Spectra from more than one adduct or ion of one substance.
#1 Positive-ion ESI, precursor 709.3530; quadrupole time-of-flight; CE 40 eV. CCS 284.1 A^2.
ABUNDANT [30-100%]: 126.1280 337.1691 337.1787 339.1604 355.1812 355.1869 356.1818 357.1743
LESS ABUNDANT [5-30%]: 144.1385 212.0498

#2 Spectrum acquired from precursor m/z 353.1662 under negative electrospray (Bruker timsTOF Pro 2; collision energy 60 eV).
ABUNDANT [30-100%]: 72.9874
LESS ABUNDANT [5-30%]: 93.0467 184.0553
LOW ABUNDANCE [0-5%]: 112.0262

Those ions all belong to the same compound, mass 354.1729 from 709.3530 as [2M+H]+; 354.1735 from 353.1662 as [M-H]-.
What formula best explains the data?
C16H26N4O3S
What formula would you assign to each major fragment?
from the [2M+H]+ precursor, 337.1691 C16H25N4O2S+, 144.1385 C8H18NO+, 126.1280 C8H16N+
Structure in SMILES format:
O=C(NCC1(O)CCCCCC1)Nc1nnc(C2CCOCC2)s1
